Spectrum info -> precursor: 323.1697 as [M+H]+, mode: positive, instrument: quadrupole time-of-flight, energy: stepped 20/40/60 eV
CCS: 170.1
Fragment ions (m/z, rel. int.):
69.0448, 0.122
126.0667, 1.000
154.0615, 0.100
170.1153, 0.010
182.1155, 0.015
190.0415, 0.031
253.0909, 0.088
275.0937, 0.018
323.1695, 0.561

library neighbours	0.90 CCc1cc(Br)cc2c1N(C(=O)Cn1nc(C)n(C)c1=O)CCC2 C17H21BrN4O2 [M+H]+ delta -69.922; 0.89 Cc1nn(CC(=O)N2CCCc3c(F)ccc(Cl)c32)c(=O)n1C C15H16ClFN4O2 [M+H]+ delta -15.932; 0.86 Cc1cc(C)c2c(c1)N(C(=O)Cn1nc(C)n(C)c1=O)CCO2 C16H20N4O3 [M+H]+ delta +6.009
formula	C13H21F3N4O2
fragments	253.0909 C8H12F3N4O2+, 154.0615 C6H8N3O2+, 126.0667 C5H8N3O+
smiles	Cc1nn(CC(=O)N(CC(C)(C)C)CC(F)(F)F)c(=O)n1C
